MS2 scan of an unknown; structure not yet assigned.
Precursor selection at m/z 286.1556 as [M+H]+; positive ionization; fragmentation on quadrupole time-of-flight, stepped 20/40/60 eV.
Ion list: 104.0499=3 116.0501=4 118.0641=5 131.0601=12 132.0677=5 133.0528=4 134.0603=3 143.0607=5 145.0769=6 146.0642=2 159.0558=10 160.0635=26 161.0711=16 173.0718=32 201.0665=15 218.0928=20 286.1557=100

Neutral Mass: 285.1477
Precursor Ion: C16H20N3O2+
Fragments: 218.0928 C11H12N3O2+; 173.0718 C10H9N2O+; 160.0635 C9H8N2O+
Formula: C16H19N3O2
Rdbe: 9
Groups: amide; benzene ring; pyrazole
Smiles: O=C(COc1ccc(-n2cccn2)cc1)NCC1CCC1
Name: N-(cyclobutylmethyl)-2-[4-(1H-pyrazol-1-yl)phenoxy]acetamide
